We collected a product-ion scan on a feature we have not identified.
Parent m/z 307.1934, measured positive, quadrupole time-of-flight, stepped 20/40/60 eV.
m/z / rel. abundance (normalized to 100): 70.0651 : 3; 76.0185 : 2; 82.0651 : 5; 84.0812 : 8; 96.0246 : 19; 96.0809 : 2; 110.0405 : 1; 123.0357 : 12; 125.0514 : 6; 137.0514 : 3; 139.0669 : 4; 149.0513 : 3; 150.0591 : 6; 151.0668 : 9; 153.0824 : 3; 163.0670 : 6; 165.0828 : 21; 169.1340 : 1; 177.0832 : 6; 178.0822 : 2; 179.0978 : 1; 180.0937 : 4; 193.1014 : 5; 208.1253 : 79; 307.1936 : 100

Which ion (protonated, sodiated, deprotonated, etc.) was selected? [M+H]+. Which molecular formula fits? C16H23FN4O. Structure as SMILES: O=C(CN1CCCN(c2cncc(F)c2)CC1)N1CCCC1.
